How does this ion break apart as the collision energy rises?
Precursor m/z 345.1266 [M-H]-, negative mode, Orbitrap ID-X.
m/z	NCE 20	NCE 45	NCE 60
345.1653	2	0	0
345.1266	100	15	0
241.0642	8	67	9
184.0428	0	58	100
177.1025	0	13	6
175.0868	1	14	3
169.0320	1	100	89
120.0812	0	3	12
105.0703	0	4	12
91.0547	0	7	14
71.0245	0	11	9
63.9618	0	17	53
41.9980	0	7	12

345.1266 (C18H21N2O3S-) is most intense at low collision energy but is overtaken by 184.0428 (C8H10NO2S-) at high collision energy.
{"formula": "C18H22N2O3S", "smiles": "c1ccc(CCNC(=O)CNS(=O)(=O)c2cc(C)ccc2C)cc1"}
